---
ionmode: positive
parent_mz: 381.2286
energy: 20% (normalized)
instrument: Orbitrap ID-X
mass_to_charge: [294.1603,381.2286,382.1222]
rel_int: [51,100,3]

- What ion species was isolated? [M+H]+
- Write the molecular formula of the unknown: C22H28N4O2
- Propose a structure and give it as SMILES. Cc1cccc(C2CC(=O)c3c(C)nc(N4CCN(CCO)CC4)nc3C2)c1
- Proposed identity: 2-[4-(2-hydroxyethyl)piperazin-1-yl]-4-methyl-7-(3-methylphenyl)-7,8-dihydroquinazolin-5(6H)-one
